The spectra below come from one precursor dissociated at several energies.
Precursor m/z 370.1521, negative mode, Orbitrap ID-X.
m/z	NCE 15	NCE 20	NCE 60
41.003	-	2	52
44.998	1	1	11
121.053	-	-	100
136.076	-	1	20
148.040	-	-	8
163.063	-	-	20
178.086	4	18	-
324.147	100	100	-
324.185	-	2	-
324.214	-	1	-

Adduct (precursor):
[M+HCOO]-
Main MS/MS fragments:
324.147 C17H18N5O2-; 41.003 C2HO-
What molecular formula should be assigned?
C17H19N5O2
What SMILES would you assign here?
COc1ccc(NC(=O)CCNc2cnc3cnccn23)c(C)c1
What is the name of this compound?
3-({IMIDAZO[1,2-A]PYRAZIN-3-YL}AMINO)-N-(4-METHOXY-2-METHYLPHENYL)PROPANAMIDE
